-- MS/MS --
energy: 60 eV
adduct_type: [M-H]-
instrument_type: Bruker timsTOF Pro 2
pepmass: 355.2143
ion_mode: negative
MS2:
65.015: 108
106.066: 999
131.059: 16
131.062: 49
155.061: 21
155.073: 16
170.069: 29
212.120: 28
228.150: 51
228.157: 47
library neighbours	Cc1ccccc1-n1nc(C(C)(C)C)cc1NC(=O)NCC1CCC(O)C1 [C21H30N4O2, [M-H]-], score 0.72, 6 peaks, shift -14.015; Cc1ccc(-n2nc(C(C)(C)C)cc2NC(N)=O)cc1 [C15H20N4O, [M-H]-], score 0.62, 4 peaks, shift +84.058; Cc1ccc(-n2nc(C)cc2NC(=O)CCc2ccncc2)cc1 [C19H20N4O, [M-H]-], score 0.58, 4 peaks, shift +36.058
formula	C20H28N4O2
rdbe	9
smiles	n1(-c2cccc(C)c2)nc(C(C)(C)C)cc1NC(=O)NC1CCOCC1
